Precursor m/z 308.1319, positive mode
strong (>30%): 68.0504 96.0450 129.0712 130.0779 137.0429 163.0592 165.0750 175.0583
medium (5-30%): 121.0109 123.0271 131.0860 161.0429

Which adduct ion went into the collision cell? [M+H]+. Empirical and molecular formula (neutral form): C16H21NO3S. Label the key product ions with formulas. 175.0583 C11H11S+; 165.0750 C10H13S+; 163.0592 C10H11S+; 137.0429 C8H9S+; 96.0450 C5H6NO+. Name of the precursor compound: {3-[(1-methyl-2-oxopyrrolidin-3-yl)sulfanyl]phenyl}methyl butanoate. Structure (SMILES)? CCCC(=O)OCc1cccc(SC2CCN(C)C2=O)c1. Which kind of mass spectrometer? Bruker timsTOF Pro 2. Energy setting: 40 eV. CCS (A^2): 167.7.
